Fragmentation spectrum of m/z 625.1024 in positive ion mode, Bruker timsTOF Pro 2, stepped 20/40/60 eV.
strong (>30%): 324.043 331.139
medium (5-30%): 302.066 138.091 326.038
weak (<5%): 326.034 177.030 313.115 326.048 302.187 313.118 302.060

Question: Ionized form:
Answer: [2M+Na]+
Question: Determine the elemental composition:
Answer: C11H15N3O3S2
Question: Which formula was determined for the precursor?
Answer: C22H30N6NaO6S4+
Question: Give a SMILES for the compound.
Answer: CNS(=O)(=O)c1ccc(C(=O)NCC2CSC2)cn1
